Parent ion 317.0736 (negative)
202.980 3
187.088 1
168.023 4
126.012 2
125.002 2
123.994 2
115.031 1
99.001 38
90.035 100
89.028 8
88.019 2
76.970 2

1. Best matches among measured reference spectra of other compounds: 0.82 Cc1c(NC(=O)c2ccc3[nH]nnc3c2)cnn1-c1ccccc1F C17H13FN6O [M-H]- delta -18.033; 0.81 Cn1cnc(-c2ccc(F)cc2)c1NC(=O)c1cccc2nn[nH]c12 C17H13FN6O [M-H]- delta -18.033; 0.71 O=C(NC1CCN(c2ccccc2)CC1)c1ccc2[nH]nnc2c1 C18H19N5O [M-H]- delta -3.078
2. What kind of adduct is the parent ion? [M-H]-
3. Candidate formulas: C12H11FN8S (-0.8 ppm), C13H19ClN2O3S (+1.2 ppm), C9H18O12 (+3.3 ppm); 75 CHNOPSFCl formulas within 10 ppm
4. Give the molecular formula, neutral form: C13H19ClN2O3S
5. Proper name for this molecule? 4-chloro-3-methanesulfonamido-N-(3-methylbutan-2-yl)benzamide
6. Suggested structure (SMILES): CC(C)C(C)NC(=O)c1ccc(Cl)c(NS(C)(=O)=O)c1
7. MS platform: Bruker timsTOF Pro 2
8. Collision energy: 60 eV
9. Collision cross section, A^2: 176.0
